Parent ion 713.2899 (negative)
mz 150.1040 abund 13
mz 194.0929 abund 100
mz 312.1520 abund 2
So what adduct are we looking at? [2M-H]-. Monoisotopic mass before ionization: 357.1489. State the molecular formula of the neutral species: C19H20FN3O3. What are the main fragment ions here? 194.0929 C9H12N3O2-; 150.1040 C8H12N3-. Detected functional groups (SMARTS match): carboxylic acid; amide; benzene ring; piperidine; pyrazole; aryl fluoride. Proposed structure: C1CCCC(c2[nH]ncc2C(=O)O)N1C(=O)CC=Cc1cccc(F)c1. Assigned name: 5-{1-[4-(3-fluorophenyl)but-3-enoyl]piperidin-2-yl}-1H-pyrazole-4-carboxylic acid. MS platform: Bruker timsTOF Pro 2. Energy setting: 60 eV. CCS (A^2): 260.7.
